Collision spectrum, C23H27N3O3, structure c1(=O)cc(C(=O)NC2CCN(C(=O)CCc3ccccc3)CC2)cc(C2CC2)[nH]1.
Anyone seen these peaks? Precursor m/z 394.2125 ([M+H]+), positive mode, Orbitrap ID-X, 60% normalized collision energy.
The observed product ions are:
major (> 30 %): 56.0493 [C3H6N+], 84.0805 [C5H10N+], 105.0696 [C8H9+] | moderate (5–30 %): 55.0541 [C4H7+], 79.0540 [C6H7+], 91.0540 [C7H7+], 162.0548 [C9H8NO2+], 179.0814 [C9H11N2O2+]
